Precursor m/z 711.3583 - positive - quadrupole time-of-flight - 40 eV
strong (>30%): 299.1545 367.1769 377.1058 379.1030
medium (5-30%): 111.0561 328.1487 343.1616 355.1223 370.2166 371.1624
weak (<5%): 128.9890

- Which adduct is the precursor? [2M+Na]+
- Give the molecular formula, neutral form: C18H24N4O3
- Substructure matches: amide, alcohol, benzene ring
- Resolved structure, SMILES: O=C(CCCC1CCOCC1)Nc1ccc(-n2cc(CO)nn2)cc1
